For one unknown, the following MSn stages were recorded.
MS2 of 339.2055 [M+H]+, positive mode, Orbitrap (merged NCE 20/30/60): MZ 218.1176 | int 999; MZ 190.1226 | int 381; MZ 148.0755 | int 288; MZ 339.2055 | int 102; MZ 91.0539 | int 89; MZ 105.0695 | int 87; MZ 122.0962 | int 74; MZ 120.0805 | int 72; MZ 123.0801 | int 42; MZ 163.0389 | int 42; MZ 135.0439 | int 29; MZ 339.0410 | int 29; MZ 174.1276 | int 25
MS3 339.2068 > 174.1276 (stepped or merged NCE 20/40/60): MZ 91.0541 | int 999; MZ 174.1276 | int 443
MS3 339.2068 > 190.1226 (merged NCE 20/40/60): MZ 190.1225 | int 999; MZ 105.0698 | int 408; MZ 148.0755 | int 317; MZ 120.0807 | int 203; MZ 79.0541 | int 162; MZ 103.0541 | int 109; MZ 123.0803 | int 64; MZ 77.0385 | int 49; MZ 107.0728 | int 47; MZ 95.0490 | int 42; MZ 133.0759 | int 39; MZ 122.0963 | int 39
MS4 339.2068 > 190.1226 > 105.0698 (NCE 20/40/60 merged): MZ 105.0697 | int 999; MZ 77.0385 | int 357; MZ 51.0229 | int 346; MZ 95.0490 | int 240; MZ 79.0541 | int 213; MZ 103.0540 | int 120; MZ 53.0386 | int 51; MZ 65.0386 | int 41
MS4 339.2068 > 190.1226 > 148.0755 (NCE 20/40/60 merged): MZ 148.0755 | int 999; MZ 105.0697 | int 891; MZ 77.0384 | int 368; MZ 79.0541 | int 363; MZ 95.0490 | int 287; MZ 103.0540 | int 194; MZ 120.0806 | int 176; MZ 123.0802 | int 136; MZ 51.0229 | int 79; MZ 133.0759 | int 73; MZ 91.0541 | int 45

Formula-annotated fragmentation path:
C21H27N2O2+ -(C9H11NO2)-> C12H16N+
C21H27N2O2+ -(C9H11NO)-> C12H16NO+ -(C4H7NO)-> C8H9+
C21H27N2O2+ -(C9H11NO)-> C12H16NO+ -(C3H6)-> C9H10NO+
1. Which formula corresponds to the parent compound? C21H26N2O2
2. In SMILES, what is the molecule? Cc1cccc(NC(=O)CCCC(=O)Nc2cccc(C)c2C)c1C
